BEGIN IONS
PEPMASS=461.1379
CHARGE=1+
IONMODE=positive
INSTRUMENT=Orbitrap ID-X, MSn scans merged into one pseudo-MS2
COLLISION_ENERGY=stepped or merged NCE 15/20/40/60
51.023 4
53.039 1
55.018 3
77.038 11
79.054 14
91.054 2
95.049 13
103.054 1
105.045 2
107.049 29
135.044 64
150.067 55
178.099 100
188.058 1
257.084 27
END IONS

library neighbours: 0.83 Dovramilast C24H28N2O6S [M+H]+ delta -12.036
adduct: [M+H]+
formula: C22H24N2O7S
smiles: CCOc1cc(C(CS(C)(=O)=O)N2C(=O)c3cccc(NC(C)=O)c3C2=O)ccc1OC
name: Apremilast
